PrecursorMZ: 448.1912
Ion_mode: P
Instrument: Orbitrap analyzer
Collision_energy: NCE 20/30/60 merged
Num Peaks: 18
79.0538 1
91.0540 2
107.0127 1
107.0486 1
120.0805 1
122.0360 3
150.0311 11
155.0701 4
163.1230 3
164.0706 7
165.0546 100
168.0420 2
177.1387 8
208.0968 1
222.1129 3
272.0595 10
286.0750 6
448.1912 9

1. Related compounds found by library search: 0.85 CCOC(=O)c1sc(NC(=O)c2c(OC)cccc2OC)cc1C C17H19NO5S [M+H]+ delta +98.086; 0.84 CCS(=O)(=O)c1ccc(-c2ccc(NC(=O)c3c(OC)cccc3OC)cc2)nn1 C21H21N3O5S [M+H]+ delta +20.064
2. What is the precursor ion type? [M+H]+
3. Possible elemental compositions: C18H36F2NO3PS2 (-0.7 ppm), C22H29N3O5S (+2.5 ppm), C21H32Cl2FN3O2 (-3.7 ppm); 84 CHNOPSFCl formulas within 5 ppm
4. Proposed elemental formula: C22H29N3O5S
5. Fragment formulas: 272.0595 C11H14NO5S+; 165.0546 C9H9O3+; 150.0311 C8H6O3+
6. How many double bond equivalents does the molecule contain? 10
7. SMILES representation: O=S(=O)(CCNC(=O)c1c(OC)cccc1OC)N1CCN(Cc2ccccc2)CC1
